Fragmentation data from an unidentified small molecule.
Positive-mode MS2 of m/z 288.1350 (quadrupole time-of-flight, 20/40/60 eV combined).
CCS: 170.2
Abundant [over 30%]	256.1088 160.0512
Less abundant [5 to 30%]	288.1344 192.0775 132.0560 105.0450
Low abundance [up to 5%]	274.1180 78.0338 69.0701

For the [M+H]+ case the neutral comes to 288.1350 - 1.0073 = 287.1277 Da.
Considering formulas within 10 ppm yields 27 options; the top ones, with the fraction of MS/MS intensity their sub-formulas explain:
C15H17N3O3 +2.5 ppm, 100%
C13H22NO4P -3.2 ppm, 100%
C14H22ClNO3 -3.8 ppm, 100%
Parsimony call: C15H17N3O3 (+2.5 ppm, RDBE 9) beats C13H22NO4P, which covers the fragments equally but needs more heteroatom kinds.
What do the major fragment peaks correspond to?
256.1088 C14H14N3O2+, loss of methanol (CH4O)
192.0775 C9H10N3O2+, loss of C6H8O
160.0512 C8H6N3O+, loss of C7H12O2
132.0560 C7H6N3+, loss of C8H12O3
Fragment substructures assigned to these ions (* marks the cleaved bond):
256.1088 *C(=O)c1cccc2[nH]c(NC(=O)C3CC(C)C3)nc12
192.0775 *Nc1nc2c(C(=O)OC)cccc2[nH]1
132.0560 *Nc1nc2c(*)cccc2[nH]1
Structure: COC(=O)c1cccc2[nH]c(NC(=O)C3CC(C)C3)nc12 (C15H17N3O3).
